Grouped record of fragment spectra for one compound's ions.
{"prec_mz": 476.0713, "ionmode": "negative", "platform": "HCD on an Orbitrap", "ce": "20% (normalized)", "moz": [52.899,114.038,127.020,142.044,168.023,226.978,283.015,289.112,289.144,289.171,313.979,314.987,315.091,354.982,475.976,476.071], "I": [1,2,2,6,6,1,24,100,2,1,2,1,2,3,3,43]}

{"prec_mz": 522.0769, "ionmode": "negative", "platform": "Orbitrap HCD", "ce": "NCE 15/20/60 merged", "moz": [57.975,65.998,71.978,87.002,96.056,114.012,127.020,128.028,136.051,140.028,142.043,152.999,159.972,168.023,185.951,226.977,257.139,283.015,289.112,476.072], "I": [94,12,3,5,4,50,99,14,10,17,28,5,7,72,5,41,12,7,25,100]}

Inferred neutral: 477.0786 from 476.0713 as [M-H]-; 477.0787 from 522.0769 as [M+HCOO]-
- Give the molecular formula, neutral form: C21H21Cl2N5O2S
- What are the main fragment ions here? from the [M-H]- precursor, 283.015 C11H9Cl2N4O-, 168.023 C8H7ClNO-, 142.044 C7H9ClN-
- 2D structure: CC(NC(=O)CSc1nnc(CC(=O)Nc2ccc(Cl)c(Cl)c2)n1C)c1ccccc1
